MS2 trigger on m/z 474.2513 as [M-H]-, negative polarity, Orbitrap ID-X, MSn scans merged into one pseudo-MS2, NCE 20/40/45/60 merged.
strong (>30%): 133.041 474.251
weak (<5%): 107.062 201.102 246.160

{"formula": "C27H33N5O3", "precursor_ion": "C27H32N5O3-", "fragments": "246.160 C14H20N3O-; 133.041 C7H5N2O-; 107.062 C6H7N2-", "smiles": "C(C(=O)Nc1cccc(NC(=O)C2CCN(c3nc4ccccc4o3)CC2)c1)N1CCCCCC1"}
